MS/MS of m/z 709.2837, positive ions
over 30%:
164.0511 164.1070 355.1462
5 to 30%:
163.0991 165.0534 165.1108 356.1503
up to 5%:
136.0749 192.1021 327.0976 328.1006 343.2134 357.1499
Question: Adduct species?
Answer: [2M+H]+
Question: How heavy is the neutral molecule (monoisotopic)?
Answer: 354.1380
Question: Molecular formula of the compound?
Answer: C20H19FN2O3
Question: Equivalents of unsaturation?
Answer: 12
Question: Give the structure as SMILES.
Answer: N1(C(=O)C2CC(=O)Nc3cc(F)ccc32)CCCc2cc(OC)ccc21
Question: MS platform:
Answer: Bruker timsTOF Pro 2
Question: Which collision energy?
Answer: 20/40/60 eV combined
Question: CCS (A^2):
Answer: 259.4
